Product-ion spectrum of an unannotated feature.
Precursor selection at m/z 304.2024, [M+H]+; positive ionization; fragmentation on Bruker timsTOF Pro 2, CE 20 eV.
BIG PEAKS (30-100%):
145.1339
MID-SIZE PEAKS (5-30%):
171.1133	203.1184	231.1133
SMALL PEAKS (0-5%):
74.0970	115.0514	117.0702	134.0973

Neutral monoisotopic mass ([M+H]+): 304.2024 - 1.0073 = 303.1951 Da
Got 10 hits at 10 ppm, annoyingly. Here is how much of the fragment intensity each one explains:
C17H25N3O2 +1.5 ppm, 94%
C14H26FN3O3 -2.3 ppm, 74%
C10H22FN9O +6.6 ppm, 79%
Formula C17H25N3O2 matches the most product ion signal (+1.5 ppm, 7 rings plus double bonds).
The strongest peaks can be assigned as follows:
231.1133 C13H15N2O2+, loss of C4H11N
203.1184 C12H15N2O+, loss of C5H11NO
171.1133 C8H15N2O2+, loss of C9H11N
145.1339 C7H17N2O+, loss of C10H9NO
134.0973 C9H12N+, loss of C8H14N2O2
Matched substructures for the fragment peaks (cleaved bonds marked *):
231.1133 *C(=O)C(C)NC(=O)NC1CC1c1ccccc1
203.1184 *C(C)NC(=O)NC1CC1c1ccccc1
171.1133 *C(=O)NC(C)C(=O)NC(C)CC
145.1339 *NC(C)C(=O)NC(C)CC
Compound: N-(butan-2-yl)-2-{[(2-phenylcyclopropyl)carbamoyl]amino}propanamide. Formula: C17H25N3O2. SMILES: CCC(C)NC(=O)C(C)NC(=O)NC1CC1c1ccccc1.
